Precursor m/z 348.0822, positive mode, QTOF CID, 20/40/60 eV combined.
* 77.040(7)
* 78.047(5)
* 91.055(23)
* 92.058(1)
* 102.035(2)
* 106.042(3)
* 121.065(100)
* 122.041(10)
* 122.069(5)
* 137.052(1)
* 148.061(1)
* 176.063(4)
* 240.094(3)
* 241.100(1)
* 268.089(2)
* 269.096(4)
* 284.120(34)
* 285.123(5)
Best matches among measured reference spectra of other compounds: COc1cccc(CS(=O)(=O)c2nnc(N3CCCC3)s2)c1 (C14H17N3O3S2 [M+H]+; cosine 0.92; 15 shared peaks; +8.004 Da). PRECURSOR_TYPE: [M+H]+. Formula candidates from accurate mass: C16H14FN3O3S (+2.7 ppm), C17H15FNO4P (+7.6 ppm), C9H15F2N3O9 (-7.8 ppm), C13H10FN7O4 (-8.4 ppm); 101 CHNOPSFCl formulas within 10 ppm. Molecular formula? C16H14FN3O3S. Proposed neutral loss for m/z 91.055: C9H8FN3O3S. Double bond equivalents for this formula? 11. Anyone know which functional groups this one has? sulfone, methoxy, benzene ring, aryl fluoride. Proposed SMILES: COc1cccc(CS(=O)(=O)c2nnc(-c3ccccc3F)[nH]2)c1.
